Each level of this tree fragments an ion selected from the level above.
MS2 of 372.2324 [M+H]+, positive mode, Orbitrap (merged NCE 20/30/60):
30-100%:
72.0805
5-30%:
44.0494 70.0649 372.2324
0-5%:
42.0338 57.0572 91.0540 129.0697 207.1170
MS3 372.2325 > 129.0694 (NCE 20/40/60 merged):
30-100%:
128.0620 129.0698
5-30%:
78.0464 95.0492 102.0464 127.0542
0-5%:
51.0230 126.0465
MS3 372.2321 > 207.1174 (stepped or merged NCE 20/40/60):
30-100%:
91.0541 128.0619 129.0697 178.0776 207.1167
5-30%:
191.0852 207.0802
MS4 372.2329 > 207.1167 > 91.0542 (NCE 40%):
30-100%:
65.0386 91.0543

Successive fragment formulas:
C26H30NO+ -(C16H21NO)-> C10H9+
C26H30NO+ -(C10H15NO)-> C16H15+ -(C9H8)-> C7H7+
- Which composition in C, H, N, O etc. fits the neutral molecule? C26H29NO
- What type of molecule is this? Stilbenes
- NP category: Shikimates and Phenylpropanoids; Flavonoids
- Structure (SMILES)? CCC(=C(c1ccccc1)c1ccc(OCCN(C)C)cc1)c1ccccc1
- Compound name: tamoxifen
